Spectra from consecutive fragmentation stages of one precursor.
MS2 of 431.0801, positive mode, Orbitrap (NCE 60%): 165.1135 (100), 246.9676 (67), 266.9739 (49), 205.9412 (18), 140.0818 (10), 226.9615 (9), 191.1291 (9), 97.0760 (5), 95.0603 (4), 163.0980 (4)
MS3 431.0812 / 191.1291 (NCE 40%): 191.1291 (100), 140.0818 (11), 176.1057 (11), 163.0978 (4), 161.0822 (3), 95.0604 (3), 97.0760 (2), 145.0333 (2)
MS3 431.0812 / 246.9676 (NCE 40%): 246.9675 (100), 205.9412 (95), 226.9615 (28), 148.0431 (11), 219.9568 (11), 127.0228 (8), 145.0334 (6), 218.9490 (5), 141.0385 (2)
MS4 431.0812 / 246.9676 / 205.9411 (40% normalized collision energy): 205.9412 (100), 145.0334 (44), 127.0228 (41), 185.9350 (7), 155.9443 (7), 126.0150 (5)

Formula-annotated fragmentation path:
C16H19BrF3N6+, minus C6H4BrF3N2 gives C10H15N4+
C16H19BrF3N6+, minus C8H13FN4 gives C8H6BrF2N2+, minus C2H3N gives C6H3BrF2N+
What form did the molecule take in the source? [M+H]+
Molecular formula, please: C16H18BrF3N6
Best-matching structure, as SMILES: CN(C)c1ccnc(N2CCN(c3ncc(Br)cc3C(F)(F)F)CC2)n1
